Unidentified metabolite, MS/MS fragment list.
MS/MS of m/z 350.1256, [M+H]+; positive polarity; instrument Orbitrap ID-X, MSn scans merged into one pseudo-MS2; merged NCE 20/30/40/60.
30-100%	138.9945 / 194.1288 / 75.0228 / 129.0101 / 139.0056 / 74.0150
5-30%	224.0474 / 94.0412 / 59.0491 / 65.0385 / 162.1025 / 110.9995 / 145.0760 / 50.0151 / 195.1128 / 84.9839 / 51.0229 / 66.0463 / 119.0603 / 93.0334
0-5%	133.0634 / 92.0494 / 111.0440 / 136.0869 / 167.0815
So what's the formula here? C17H20ClN3O3
Proposed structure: c1cc(C(=O)NC2CCOC2c2cnn(CCOC)c2)ccc1Cl
